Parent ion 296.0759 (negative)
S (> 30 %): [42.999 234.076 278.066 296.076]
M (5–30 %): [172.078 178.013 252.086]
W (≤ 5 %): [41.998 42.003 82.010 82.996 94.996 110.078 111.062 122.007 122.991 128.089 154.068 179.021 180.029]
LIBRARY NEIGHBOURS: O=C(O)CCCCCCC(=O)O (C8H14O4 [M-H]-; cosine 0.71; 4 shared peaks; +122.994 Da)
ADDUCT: [M-H]-
FORMULA: C12H16BNO5S
FRAGMENTS: 278.066 C12H13BNO4S-, 234.076 C11H13BNO2S-, 42.999 BO2-
DIAGNOSTIC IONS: 41.998 = cyanate
GROUPS: carboxylic acid, amide, thiophene
SMILES: O=C(O)CC1CCC(NC(=O)Cc2cccs2)B(O)O1
NAME: Vaborbactam
INSTRUMENT: Orbitrap ID-X
COLLISION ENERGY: stepped or merged NCE 20/30/60
